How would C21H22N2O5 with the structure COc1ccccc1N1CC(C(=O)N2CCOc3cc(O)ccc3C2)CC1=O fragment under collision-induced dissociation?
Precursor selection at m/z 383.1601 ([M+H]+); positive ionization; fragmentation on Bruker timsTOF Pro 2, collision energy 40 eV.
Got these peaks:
>30%: m/z 121.053 [C7H7NO+],136.077 [C8H10NO+]
5-30%: m/z 120.045 [C7H6NO+],126.056 [C6H8NO2+]
<5%: m/z 162.093 [C10H12NO+],248.092 [C13H14NO4+]
CCS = 186.9
